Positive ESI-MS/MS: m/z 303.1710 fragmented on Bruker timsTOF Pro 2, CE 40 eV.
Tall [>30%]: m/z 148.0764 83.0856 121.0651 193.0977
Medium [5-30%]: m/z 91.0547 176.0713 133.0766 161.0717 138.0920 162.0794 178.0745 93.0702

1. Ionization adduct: [M+H]+
2. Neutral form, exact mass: 302.1630
3. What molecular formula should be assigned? C17H22N2O3
4. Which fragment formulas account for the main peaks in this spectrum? 193.0977 C10H13N2O2+; 162.0794 C9H10N2O+; 161.0717 C9H9N2O+; 148.0764 C9H10NO+; 133.0766 C8H9N2+; 121.0651 C8H9O+; 91.0547 C7H7+; 83.0856 C6H11+
5. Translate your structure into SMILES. COc1cc(C)ccc1OCc1noc(C2CCCCC2)n1
